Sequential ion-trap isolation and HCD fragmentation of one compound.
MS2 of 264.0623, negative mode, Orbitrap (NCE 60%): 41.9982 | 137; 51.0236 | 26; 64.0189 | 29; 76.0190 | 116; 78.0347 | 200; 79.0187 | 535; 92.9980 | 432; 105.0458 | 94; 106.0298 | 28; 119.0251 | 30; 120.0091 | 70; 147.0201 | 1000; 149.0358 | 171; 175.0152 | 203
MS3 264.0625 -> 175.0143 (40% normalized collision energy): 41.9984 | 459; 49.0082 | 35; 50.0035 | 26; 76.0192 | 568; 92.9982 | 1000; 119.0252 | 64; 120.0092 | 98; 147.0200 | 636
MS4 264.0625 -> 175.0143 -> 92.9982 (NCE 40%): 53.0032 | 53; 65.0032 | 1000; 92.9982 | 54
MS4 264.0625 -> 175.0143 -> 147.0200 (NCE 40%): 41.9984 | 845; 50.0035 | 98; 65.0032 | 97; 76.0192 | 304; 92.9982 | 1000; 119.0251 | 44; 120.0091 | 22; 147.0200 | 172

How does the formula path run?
C11H10N3O5- -(C3H7NO2)-> C8H3N2O3- -(CO)-> C7H3N2O2-
1. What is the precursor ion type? [M-H]-
2. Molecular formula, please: C11H11N3O5
3. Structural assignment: Cc1oc2nc[nH]c(=O)c2c1C(=O)NC(C)C(=O)O
